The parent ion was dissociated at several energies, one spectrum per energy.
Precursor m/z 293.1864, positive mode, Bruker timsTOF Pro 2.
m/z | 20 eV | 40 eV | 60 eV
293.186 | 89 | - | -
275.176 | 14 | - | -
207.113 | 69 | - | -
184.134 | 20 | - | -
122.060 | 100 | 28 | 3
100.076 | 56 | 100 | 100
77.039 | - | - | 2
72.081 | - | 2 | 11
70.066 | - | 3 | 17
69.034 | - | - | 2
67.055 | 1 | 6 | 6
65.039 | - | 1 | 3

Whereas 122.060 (C7H8NO+) is the most intense fragment under gentle conditions, 100.076 (C5H10NO+) prevails under harsh ones.
1. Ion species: [M+H]+
2. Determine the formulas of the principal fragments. 275.176 C16H23N2O2+; 207.113 C11H15N2O2+; 184.134 C10H18NO2+; 122.060 C7H8NO+; 100.076 C5H10NO+; 72.081 C4H10N+; 70.066 C4H8N+
3. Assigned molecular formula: C16H24N2O3
4. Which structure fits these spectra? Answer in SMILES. OC1CCCC1C1COCCN1Cc1ncc(C2CC2)o1
